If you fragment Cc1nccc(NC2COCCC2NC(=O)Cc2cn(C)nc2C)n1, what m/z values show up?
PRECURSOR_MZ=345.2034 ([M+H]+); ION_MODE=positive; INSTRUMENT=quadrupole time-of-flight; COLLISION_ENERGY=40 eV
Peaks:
Ion m/z	INTENSITY
83.050	0.16
100.076	0.07
109.077	1.00
110.073	0.42
122.072	0.25
136.088	0.11
137.071	0.09
162.103	0.30
164.082	0.23
168.114	0.14
174.103	0.23
192.114	0.80
209.140	0.50
327.194	0.37
345.204	0.15
